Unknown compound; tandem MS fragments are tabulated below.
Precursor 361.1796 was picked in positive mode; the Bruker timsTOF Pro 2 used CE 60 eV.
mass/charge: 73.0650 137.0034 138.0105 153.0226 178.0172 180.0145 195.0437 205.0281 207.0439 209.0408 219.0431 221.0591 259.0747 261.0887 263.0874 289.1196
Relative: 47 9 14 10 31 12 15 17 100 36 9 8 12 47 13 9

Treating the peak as [M+H]+ leaves a neutral of 361.1796 - 1.0073 = 360.1723 Da.
Formula: C19H25ClN4O, +1.8 ppm, RDBE 9 (one of 68 candidates at 10 ppm).
Observed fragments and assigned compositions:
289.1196 C15H18ClN4+, loss of C4H8O
261.0887 C13H14ClN4+, loss of C6H12O
259.0747 C13H12ClN4+, loss of C6H14O
221.0591 C10H10ClN4+, loss of C9H16O
219.0431 C10H8ClN4+, loss of C9H18O
207.0439 C9H8ClN4+, loss of C10H18O
205.0281 C9H6ClN4+, loss of C10H20O
178.0172 C8H5ClN3+, loss of C11H21NO
73.0650 C4H9O+, loss of C15H17ClN4
Fragmentation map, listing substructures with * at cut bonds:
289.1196 *n1c(-c2ccccc2Cl)nnc1N1CCC2(CCC2)C1
178.0172 *c1nnc(-c2ccccc2Cl)n1*
73.0650 *CC(C)OC
Solution: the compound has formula C19H25ClN4O and SMILES COC(C)Cn1c(-c2ccccc2Cl)nnc1N1CCC2(CCC2)C1.
